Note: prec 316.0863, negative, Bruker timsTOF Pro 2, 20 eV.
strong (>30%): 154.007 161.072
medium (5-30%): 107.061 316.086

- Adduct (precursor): [M-H]-
- MolecularFormula: C16H16ClN3O2
- Deduced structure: Cc1ccc(NC(=O)CCNC(=O)c2ccc(Cl)cc2)nc1
